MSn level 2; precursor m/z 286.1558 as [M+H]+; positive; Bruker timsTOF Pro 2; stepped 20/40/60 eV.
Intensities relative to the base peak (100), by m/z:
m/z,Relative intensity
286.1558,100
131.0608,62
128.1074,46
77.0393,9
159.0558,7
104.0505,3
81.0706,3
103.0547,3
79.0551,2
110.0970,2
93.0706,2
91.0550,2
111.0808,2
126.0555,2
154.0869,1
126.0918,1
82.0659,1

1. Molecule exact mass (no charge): 285.1477
2. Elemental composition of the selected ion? C16H20N3O2+
3. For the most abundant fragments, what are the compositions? 159.0558 C9H7N2O+, 131.0608 C8H7N2+, 128.1074 C7H14NO+, 77.0393 C6H5+
4. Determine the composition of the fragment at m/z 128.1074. C7H14NO+
5. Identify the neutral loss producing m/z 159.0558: C7H13NO
6. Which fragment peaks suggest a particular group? 77.0393 = phenyl
7. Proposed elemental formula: C16H19N3O2
8. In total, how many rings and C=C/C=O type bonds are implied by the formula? 9
9. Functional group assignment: amide, benzene ring, pyrrolidine, pyrazole
10. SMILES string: [nH]1ncc2ccc(CC(=O)N3CCC4(CCOC4)C3)cc12
11. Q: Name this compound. 2-(1H-indazol-6-yl)-1-{2-oxa-7-azaspiro[4.4]nonan-7-yl}ethan-1-one
